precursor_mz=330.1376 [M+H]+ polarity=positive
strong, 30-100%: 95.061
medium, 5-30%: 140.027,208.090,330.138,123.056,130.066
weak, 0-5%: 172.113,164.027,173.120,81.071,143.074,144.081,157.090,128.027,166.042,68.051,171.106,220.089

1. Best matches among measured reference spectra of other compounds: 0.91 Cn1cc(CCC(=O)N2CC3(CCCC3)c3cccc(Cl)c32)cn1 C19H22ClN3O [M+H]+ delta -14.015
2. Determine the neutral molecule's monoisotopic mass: 329.1295
3. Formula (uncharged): C18H20ClN3O
4. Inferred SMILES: Cn1cc(CC(=O)N2CC3(CCCC3)c3cccc(Cl)c32)cn1
5. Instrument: Bruker timsTOF Pro 2
6. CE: 40 eV
7. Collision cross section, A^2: 183.2
